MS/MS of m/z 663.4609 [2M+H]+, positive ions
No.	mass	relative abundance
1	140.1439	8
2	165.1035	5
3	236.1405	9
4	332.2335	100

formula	C19H29N3O2
precursor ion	C38H59N6O4+
fragments	332.2335 C19H30N3O2+; 236.1405 C12H18N3O2+; 165.1035 C9H13N2O+; 140.1439 C9H18N+
groups	amide, tertiary amine, benzene ring
smiles	CCNC(=O)c1cccc(NC(=O)CN(C)C2CCC(C)CC2)c1
name	N-ethyl-3-{2-[methyl(4-methylcyclohexyl)amino]acetamido}benzamide
instrument	Bruker timsTOF Pro 2
collision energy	40 eV
ccs	268.6
